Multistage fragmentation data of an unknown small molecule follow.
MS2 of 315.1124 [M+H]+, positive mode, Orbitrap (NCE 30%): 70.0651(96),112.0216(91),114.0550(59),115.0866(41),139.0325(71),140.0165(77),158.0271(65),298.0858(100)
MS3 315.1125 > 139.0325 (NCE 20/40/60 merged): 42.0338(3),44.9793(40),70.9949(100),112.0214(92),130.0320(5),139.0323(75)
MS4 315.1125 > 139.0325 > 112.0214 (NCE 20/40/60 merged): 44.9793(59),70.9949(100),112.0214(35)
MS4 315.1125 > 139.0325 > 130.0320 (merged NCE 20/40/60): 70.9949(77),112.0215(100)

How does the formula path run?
C12H19N4O4S+ -(C6H12N2O4)-> C6H7N2S+ -(CHN)-> C5H6NS+
1. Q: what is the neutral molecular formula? C12H18N4O4S
2. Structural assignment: Cc1nc(CC(=O)NC(CCCNC(N)=O)C(=O)O)cs1
